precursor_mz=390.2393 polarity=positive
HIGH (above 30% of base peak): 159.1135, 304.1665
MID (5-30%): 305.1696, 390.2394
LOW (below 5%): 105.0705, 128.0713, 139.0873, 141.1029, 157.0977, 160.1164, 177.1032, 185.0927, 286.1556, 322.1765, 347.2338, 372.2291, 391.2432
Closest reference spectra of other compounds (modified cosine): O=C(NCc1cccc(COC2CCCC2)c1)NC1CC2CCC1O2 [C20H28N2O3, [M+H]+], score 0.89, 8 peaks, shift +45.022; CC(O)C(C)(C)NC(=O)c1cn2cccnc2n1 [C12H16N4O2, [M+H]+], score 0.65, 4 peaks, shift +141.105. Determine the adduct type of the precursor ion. [M+H]+. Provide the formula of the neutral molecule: C21H31N3O4. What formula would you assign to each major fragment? 304.1665 C16H22N3O3+; 159.1135 C7H15N2O2+; 128.0713 C6H10NO2+. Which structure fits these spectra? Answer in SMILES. c1(CNC(=O)N2CC(O)C(CC(=O)NC)C2)cccc(COC2CCCC2)c1. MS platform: Bruker timsTOF Pro 2. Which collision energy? 20 eV. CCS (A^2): 192.4.
